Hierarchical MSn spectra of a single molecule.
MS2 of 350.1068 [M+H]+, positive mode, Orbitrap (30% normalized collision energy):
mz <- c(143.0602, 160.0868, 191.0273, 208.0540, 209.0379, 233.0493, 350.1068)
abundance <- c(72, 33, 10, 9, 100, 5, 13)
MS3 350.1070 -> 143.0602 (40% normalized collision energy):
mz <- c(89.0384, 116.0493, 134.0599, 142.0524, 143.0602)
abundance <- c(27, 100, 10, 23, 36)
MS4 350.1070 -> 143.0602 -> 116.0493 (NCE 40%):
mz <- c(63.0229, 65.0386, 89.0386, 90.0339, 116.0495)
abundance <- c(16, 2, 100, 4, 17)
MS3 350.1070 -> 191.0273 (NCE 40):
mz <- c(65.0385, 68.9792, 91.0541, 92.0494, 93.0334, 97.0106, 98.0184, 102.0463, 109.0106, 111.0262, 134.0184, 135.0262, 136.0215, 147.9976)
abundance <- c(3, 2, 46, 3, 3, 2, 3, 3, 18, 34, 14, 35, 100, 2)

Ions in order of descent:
C18H16N5OS+ -(C9H9N3OS)-> C9H7N2+ -(CHN)-> C8H6N+
C18H16N5OS+ -(C9H9N3)-> C9H7N2OS+
formula	C18H15N5OS
smiles	Cc1ccc(-c2cc(C(=O)NN=Cc3c[nH]c4ccccc34)n[nH]2)s1
